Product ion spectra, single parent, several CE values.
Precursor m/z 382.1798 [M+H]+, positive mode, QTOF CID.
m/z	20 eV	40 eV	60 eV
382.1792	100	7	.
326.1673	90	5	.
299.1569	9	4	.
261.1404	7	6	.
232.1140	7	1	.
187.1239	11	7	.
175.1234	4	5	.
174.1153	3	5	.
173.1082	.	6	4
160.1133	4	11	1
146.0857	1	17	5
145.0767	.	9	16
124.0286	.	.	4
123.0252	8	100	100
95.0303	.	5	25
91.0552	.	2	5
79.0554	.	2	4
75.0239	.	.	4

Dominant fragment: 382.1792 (C19H21FN7O+) at low energy, 123.0252 (C7H4FO+) at high energy.
formula	C19H20FN7O
smiles	O=C(NCC12CCCC1CN(c1ccc3nnnn3n1)C2)c1ccccc1F
